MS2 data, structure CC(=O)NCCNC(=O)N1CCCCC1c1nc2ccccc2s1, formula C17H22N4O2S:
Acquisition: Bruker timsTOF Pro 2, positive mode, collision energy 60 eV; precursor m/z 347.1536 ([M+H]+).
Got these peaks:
84.0810 999 C5H10N+
86.0605 27 C4H8NO+
87.0552 190 C3H7N2O+
109.0109 80
136.0223 927 C7H6NS+
138.0181 53
148.0222 114 C8H6NS+
149.0295 86 C8H7NS+
162.0383 37 C9H8NS+
173.0298 88 C10H7NS+
174.0379 125 C10H8NS+
175.0439 77 C10H9NS+
186.0386 51 C11H8NS+
187.0453 34 C11H9NS+
188.0531 32 C11H10NS+
200.0539 39 C12H10NS+
202.0685 40 C12H12NS+
